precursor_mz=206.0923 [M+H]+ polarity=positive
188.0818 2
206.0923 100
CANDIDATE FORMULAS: C10H11N3O2 (-0.5 ppm), C5H12ClN7 (+3.7 ppm)
FORMULA: C10H11N3O2
GROUPS: carboxylic acid, pyridine, pyrazole
SMILES: c12cc(C(=O)O)c(C)nc1n(C)nc2C
NAME: 1,3,6-trimethyl-1H-pyrazolo[3,4-b]pyridine-5-carboxylic acid
INSTRUMENT: Orbitrap ID-X
COLLISION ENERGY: 20% (normalized)
